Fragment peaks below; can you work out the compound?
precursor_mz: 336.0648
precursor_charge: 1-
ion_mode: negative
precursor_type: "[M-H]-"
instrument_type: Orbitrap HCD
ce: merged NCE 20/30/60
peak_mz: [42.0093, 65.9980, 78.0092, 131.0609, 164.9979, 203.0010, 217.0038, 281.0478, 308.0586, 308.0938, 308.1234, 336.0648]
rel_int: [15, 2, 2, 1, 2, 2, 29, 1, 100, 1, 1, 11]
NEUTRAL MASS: 337.0730
FORMULA: C17H12ClN5O
RDBE: 14
GROUPS: ketone, nitrile, benzene ring, aryl chloride
SMILES: Cc1ccc(-n2nnnc2C(C#N)C(=O)c2cccc(Cl)c2)cc1
